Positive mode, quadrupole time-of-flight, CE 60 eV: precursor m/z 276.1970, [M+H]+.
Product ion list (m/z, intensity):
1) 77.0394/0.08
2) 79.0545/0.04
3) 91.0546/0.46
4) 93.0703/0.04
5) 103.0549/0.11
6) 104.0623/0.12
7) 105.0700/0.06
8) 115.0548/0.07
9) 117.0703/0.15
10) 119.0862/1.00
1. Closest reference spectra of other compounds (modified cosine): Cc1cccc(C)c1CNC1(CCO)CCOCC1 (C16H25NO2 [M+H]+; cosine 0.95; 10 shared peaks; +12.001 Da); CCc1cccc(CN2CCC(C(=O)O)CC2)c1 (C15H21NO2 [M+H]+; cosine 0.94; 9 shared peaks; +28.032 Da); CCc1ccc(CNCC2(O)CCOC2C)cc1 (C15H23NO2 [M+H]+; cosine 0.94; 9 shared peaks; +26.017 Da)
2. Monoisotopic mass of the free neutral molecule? 275.1885
3. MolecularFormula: C17H25NO2
4. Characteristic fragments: 91.0546 = benzyl/tropylium, 77.0394 = phenyl
5. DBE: 6
6. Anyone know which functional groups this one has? amide; alcohol; benzene ring
7. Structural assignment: Cc1cc(C)cc(CC(C)NC(=O)C2(O)CCCC2)c1
